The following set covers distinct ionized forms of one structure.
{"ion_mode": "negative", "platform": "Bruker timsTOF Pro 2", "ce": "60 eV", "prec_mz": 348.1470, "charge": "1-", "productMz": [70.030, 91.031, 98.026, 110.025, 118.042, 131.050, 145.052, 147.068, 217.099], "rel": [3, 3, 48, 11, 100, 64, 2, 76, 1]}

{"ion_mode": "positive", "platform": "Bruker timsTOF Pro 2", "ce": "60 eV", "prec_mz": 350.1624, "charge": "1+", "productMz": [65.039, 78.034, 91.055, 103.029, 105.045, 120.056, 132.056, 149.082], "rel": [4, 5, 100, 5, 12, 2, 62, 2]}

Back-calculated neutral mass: 349.1543 from 348.1470 as [M-H]-; 349.1551 from 350.1624 as [M+H]+.
1. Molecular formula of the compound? C19H19N5O2
2. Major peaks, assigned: from the [M-H]- precursor, 147.068 C7H7N4-; 131.050 C9H7O-; 118.042 C6H4N3-; 110.025 C5H4NO2-; 98.026 C4H4NO2-
3. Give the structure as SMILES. O=C(NCc1nc2cccnc2[nH]1)C1CC(=O)N(Cc2ccccc2)C1
